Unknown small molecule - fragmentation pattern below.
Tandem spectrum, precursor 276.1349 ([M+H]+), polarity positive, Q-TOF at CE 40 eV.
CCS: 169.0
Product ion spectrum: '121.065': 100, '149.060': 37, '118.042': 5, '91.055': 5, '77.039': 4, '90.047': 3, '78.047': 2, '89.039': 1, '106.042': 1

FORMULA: C14H17N3O3
GROUPS: ester; methoxy; aniline nitrogen; benzene ring
SMILES: COC(=O)c1ccc(CNc2nnc(C(C)C)o2)cc1
NAME: methyl 4-({[5-(propan-2-yl)-1,3,4-oxadiazol-2-yl]amino}methyl)benzoate
